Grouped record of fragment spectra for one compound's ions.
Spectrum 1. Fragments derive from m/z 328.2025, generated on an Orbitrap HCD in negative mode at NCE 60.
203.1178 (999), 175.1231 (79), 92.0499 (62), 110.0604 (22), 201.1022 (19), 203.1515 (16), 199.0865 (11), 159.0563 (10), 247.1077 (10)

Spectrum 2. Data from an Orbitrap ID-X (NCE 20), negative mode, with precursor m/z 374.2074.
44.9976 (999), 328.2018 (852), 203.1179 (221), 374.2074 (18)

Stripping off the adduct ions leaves 329.2098 from 328.2025 as [M-H]-; 329.2092 from 374.2074 as [M+HCOO]-.
Formula	C19H27N3O2
Fragments	from the [M+HCOO]- precursor, 328.2018 C19H26N3O2-
Name	N-cyclohexyl-N'-[3-(1-piperidinylcarbonyl)phenyl]urea
Smiles	O=C(Nc1cccc(C(=O)N2CCCCC2)c1)NC1CCCCC1
